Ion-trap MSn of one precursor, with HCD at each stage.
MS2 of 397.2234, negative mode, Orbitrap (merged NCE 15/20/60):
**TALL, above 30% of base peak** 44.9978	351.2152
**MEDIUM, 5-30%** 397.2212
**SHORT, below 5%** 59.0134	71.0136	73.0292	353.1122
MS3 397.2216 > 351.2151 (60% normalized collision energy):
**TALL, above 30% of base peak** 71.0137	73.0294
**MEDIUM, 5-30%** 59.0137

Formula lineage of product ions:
C21H33O7- -(CH2O2)-> C20H31O5-
ADDUCT	[M+HCOO]-
FORMULA	C20H32O5
NAME	Sterebin B
SMILES	C12(C)CCCC(C)(C)C1C(OC(C)=O)C(O)C(C)(O)C2C=CC(C)=O
